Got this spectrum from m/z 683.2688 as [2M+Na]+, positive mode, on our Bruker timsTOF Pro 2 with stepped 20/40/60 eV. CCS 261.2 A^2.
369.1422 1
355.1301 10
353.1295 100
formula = C18H22N2O2S
fragments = 353.1295 C18H22N2NaO2S+
